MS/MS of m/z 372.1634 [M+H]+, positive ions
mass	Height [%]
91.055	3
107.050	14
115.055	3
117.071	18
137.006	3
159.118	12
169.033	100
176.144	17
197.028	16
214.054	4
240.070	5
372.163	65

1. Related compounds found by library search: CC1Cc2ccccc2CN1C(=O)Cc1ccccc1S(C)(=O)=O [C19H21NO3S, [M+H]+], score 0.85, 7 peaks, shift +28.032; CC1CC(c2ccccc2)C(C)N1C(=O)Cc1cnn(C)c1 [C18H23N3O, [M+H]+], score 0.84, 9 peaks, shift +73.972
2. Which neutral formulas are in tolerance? C21H25NO3S (+1.6 ppm), C13H21N7O6 (+2.1 ppm), C17H25NO8 (-5.1 ppm), C13H30ClN5OS2 (-5.1 ppm), C17H27ClN3O2P (+8.6 ppm); 72 CHNOPSFCl formulas within 10 ppm
3. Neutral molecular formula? C21H25NO3S
4. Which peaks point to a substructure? 91.055 = benzyl/tropylium
5. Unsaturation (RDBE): 10
6. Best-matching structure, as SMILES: CC1CC(c2ccccc2)C(C)N1C(=O)Cc1ccccc1S(C)(=O)=O
7. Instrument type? Bruker timsTOF Pro 2
8. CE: stepped 20/40/60 eV
9. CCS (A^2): 187.0
